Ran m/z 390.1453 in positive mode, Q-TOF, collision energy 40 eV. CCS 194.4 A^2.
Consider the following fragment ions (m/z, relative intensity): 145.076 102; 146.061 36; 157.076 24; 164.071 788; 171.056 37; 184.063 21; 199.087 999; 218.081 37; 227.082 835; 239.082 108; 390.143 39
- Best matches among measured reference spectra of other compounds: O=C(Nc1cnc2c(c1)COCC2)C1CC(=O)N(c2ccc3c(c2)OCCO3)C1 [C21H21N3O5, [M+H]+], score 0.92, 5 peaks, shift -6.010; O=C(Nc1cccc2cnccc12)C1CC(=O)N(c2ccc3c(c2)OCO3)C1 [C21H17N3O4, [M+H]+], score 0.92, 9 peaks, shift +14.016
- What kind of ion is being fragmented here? [M+H]+
- Monoisotopic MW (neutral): 389.1376
- Formulas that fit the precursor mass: C22H19N3O4 (+1.2 ppm), C10H22F3N9S2 (-2.9 ppm), C17H25FNO6P (-6.0 ppm), C10H25FN7O4PS (-7.7 ppm); 120 CHNOPSFCl formulas within 10 ppm
- What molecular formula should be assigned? C22H19N3O4
- Proposed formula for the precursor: C22H20N3O4+
- Major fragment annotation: 239.082 C14H11N2O2+, 227.082 C13H11N2O2+, 199.087 C12H11N2O+, 164.071 C9H10NO2+, 145.076 C9H9N2+
- Assigned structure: O=C(Nc1cccc2ncccc12)C1CC(=O)N(c2ccc3c(c2)OCCO3)C1
